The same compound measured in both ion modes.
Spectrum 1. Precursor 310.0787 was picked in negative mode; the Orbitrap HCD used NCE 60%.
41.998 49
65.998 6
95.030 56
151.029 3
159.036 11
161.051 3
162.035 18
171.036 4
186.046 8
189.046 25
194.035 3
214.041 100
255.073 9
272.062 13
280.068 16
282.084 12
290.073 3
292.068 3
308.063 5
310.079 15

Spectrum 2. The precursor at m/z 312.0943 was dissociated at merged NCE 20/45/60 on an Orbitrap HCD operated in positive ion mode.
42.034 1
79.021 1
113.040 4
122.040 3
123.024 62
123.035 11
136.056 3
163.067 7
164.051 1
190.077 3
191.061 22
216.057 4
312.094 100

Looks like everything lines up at 311.0860 from 310.0787 as [M-H]-, 311.0870 from 312.0943 as [M+H]+ neutral.
What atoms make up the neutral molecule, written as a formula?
C17H11F2N3O
Label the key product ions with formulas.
from the [M-H]- precursor, 282.084 C16H10F2N3-, 272.062 C17H7FN3-, 186.046 C10H5FN3-, 95.030 C6H4F-, 41.998 CNO-
Putative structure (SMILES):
O=C(Nc1cnc(-c2ccc(F)cc2)nc1)c1ccc(F)cc1
Compound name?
4-fluoro-N-[2-(4-fluorophenyl)pyrimidin-5-yl]benzamide
